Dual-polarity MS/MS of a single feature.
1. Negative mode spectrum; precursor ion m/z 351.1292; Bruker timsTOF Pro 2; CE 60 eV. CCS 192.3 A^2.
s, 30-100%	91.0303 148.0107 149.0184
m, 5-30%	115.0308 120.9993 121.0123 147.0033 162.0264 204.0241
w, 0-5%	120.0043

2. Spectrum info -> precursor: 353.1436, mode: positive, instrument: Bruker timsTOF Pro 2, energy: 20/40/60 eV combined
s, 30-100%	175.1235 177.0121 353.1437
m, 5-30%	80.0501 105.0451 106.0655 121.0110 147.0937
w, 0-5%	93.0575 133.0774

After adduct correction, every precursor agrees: 352.1365 from 351.1292 as [M-H]-; 352.1363 from 353.1436 as [M+H]+.
Which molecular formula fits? C19H20N4OS. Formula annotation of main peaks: from the [M-H]- precursor, 149.0184 C7H5N2S-; 148.0107 C7H4N2S-; 147.0033 C7H3N2S-; 120.9993 C6H3NS-; 115.0308 C7H3N2-. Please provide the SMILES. O=C(c1ccc(-c2cc[nH]n2)s1)N1CCCCCC1c1ccncc1.
